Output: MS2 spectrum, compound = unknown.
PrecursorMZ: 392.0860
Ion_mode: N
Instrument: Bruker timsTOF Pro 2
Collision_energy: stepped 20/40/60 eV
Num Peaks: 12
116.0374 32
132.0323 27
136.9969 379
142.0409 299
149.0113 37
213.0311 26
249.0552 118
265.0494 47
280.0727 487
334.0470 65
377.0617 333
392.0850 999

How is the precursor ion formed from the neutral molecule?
[M-H]-
Which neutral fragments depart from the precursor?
CH3 (a methyl radical) to 377.0617
What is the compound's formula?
C18H14F3N3O4
Does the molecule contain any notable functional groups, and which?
amide; methoxy; benzene ring; trifluoromethyl
Propose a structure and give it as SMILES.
c1cc(C(=O)Nc2ccc(OC)cc2OC)ccc1-c1noc(C(F)(F)F)n1
